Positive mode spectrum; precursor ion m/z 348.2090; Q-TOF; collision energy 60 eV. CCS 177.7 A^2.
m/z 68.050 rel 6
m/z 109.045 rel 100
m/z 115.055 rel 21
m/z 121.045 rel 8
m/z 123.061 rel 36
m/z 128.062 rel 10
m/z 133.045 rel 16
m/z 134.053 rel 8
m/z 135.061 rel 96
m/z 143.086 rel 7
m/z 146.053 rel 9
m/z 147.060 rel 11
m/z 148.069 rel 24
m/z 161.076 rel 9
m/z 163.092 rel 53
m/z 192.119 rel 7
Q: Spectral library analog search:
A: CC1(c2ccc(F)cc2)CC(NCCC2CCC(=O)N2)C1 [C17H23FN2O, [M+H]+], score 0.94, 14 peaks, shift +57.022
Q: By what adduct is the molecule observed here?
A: [M+H]+
Q: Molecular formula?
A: C19H26FN3O2
Q: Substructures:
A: amide, tertiary amine, benzene ring, piperazine, pyrrolidine, aryl fluoride
Q: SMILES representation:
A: c1cccc(F)c1C1CC(C)CN1CC(=O)N1CCN(C(C)=O)CC1
